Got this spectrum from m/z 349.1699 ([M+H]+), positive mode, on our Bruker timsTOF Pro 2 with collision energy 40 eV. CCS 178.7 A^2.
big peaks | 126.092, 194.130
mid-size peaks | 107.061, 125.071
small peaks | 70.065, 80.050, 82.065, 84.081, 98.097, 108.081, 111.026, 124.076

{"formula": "C17H24N4O2S", "smiles": "CC(C(=O)NCCc1cccs1)N1CCOC(Cn2cccn2)C1"}
